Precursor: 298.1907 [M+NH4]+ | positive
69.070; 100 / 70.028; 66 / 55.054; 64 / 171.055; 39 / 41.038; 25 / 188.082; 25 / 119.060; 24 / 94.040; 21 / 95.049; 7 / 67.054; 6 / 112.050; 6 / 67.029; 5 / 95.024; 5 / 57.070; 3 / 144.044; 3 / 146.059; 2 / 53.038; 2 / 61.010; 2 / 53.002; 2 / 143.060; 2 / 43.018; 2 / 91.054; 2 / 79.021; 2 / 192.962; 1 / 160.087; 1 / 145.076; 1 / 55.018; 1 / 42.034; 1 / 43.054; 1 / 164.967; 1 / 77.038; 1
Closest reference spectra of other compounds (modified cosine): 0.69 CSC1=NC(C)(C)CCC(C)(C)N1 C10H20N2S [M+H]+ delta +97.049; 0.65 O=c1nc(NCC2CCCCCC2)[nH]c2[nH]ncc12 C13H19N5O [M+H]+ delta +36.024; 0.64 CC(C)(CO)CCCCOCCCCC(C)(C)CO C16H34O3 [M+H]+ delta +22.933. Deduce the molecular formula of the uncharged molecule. C18H20N2O. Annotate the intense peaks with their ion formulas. 119.060 C7H7N2+, 70.028 C3H4NO+, 67.029 C3H3N2+, 55.054 C4H7+, 41.038 C3H5+. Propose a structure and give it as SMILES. NC(C(=O)N1CCCc2ccccc2C1)c1ccccc1. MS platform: Orbitrap ID-X. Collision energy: NCE 60.
